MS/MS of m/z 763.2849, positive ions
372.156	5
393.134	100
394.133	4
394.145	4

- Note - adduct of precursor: [2M+Na]+
- Give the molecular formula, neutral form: C19H22N4O2S
- Which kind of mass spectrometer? Bruker timsTOF Pro 2
- Energy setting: 40 eV
- Collision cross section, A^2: 257.7
